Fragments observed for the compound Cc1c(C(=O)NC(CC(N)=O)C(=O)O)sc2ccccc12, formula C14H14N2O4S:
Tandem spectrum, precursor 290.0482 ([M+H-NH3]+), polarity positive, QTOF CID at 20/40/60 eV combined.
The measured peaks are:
103.054 = 85 / 115.057 = 21 / 147.027 = 328 / 149.042 = 25 / 175.022 = 1000 / 177.017 = 79 / 290.048 = 23
